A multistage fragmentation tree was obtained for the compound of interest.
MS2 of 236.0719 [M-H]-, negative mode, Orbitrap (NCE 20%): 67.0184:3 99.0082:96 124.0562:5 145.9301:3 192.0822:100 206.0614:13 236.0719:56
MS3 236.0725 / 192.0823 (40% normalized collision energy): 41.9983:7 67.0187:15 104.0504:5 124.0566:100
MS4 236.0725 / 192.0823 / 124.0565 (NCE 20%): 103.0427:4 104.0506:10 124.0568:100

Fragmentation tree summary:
C12H11FNO3-, minus CO2 gives C11H11FNO-, minus C4H4O gives C7H7FN-
1. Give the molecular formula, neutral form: C12H12FNO3
2. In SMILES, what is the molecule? C1C(=O)N(c2ccc(C)c(F)c2)CC1C(=O)O
